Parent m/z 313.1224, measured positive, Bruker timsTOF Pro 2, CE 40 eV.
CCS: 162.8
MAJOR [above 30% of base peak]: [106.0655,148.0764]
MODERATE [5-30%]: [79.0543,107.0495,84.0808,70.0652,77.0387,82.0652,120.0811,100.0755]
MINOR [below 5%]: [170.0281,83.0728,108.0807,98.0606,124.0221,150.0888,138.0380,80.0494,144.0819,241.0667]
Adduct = [M+H]+
Formula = C14H20N2O4S
Smiles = C(O)C1CCCN1S(=O)(=O)c1cc(NC(C)=O)ccc1C
